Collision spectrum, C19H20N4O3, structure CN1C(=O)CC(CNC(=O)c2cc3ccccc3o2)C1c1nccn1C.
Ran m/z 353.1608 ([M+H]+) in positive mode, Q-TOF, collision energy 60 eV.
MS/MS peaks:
Abundant:
110.0602 [C6H8NO+] 82.0650 [C5H8N+]
Less abundant:
149.0713 [C8H9N2O+] 145.0288 [C9H5O2+] 133.0764 [C8H9N2+] 121.0763 [C7H9N2+] 89.0384 [C7H5+] 83.0603 [C4H7N2+]
CCS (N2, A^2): 188.1
